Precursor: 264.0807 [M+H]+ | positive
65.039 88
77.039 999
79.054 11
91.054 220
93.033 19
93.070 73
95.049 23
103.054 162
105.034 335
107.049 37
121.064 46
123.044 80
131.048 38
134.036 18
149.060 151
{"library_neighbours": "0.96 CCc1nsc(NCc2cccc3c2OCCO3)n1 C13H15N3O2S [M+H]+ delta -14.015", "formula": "C12H13N3O2S", "smiles": "Cc1nsc(NCc2cccc3c2OCCO3)n1", "instrument": "Bruker timsTOF Pro 2", "collision_energy": "60 eV", "ccs": "154.3"}
